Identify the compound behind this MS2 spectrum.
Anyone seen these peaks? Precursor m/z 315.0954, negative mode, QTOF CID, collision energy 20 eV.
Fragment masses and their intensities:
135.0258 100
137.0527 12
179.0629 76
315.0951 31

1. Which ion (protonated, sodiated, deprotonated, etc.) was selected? [M-H]-
2. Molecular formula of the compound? C17H14F2N2O2
3. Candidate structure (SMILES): O=C1CCN(C(=O)Cc2cccc(F)c2)c2ccc(F)cc2N1
